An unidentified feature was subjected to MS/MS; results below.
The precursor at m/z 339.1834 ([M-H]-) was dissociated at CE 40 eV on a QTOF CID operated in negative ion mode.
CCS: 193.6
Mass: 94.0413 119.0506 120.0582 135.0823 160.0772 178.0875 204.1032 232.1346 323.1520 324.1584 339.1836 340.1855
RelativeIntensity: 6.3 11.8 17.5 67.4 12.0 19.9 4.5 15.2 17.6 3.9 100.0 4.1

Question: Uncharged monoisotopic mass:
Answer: 340.1899
Question: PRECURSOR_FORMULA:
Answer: C19H23N4O2-
Question: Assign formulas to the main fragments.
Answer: 323.1520 C18H19N4O2-, 232.1346 C14H18NO2-, 178.0875 C10H12NO2-, 135.0823 C9H11O-, 120.0582 C6H6N3-
Question: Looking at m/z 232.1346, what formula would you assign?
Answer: C14H18NO2-
Question: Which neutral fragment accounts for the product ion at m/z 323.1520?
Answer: CH4
Question: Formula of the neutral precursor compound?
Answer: C19H24N4O2
Question: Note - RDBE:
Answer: 10
Question: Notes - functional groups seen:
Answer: amide; phenol; aniline nitrogen; benzene ring; piperidine
Question: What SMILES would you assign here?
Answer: c1cnnc(N2CCC(NC(=O)c3ccc(C(C)C)cc3O)CC2)c1
